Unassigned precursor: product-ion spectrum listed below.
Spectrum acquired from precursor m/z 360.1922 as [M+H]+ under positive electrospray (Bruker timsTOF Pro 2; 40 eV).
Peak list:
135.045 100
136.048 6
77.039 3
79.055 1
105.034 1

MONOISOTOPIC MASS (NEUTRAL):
359.1845
Which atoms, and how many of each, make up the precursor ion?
C19H26N3O4+
Top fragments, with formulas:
135.045 C8H7O2+
Which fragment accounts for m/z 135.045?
C8H7O2+
Fragment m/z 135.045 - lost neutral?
C11H19N3O2
Any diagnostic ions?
135.045 = methylenedioxybenzyl or methoxybenzoyl, 77.039 = phenyl
State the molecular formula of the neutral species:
C19H25N3O4
Unsaturation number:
9
Annotated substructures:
alcohol, tertiary amine, benzene ring, piperidine, pyrazole
Suggested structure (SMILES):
OC(COCc1ccc2c(c1)OCO2)CN1CCC(c2cn[nH]c2)CC1
